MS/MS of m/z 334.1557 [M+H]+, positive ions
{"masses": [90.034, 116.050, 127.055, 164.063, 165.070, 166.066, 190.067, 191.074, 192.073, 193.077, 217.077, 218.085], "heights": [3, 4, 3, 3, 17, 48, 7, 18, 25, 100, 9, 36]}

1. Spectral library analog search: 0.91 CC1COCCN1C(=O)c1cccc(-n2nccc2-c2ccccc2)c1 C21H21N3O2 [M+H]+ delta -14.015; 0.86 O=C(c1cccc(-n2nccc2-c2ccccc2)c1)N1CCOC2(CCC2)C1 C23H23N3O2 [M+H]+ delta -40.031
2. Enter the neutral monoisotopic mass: 333.1477
3. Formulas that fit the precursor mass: C15H22F3N3S (-0.7 ppm), C20H19N3O2 (+2.1 ppm), C13H16FN9O (+6.7 ppm), C12H26ClF2N3OS (+9.3 ppm); 48 CHNOPSFCl formulas within 10 ppm
4. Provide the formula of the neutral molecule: C20H19N3O2
5. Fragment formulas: 218.085 C15H10N2+, 217.077 C15H9N2+, 116.050 C8H6N+
6. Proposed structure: O=C(c1cccc(-n2nccc2-c2ccccc2)c1)N1CCOCC1
7. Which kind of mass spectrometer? Bruker timsTOF Pro 2
8. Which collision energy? 60 eV
9. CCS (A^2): 182.8
